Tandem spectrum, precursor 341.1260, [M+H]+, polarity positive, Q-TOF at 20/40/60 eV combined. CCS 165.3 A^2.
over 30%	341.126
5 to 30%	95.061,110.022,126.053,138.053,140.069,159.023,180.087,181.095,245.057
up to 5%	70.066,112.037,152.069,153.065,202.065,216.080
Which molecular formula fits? C12H19F3N4O2S. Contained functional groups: tertiary amine, sulfonamide, imidazole, trifluoromethyl. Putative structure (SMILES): Cc1nc(S(=O)(=O)N2CCCN(CC(F)(F)F)CC2)cn1C. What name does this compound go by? 1-[(1,2-dimethyl-1H-imidazol-4-yl)sulfonyl]-4-(2,2,2-trifluoroethyl)-1,4-diazepane.
